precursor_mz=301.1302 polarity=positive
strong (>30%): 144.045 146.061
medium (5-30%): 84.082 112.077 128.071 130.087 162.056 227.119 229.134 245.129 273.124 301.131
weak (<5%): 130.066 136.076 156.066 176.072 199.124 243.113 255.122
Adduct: [M+H]+
Neutral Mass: 300.1222
Formula: C15H16N4O3
Fragments: 130.087 C6H12NO2+, 128.071 C6H10NO2+, 112.077 C6H10NO+, 84.082 C5H10N+
Groups: carboxylic acid; amide; benzene ring; pyrrolidine
Name: 3-methyl-1-(1-phenyl-1H-1,2,3-triazole-4-carbonyl)pyrrolidine-3-carboxylic acid
Smiles: n1(-c2ccccc2)cc(C(=O)N2CCC(C)(C(=O)O)C2)nn1
Instrument: Bruker timsTOF Pro 2
Collision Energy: 20 eV
Ccs: 246.7
